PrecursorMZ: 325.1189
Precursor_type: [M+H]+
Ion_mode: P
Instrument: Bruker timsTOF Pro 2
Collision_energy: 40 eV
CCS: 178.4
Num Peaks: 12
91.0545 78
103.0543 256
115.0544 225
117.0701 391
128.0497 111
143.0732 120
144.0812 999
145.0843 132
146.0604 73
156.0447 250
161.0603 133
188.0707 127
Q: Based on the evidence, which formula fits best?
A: C18H16N2O4
Q: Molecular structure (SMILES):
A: COC(=O)c1ccc(-c2nc(Cn3cccc(C)c3=O)co2)cc1
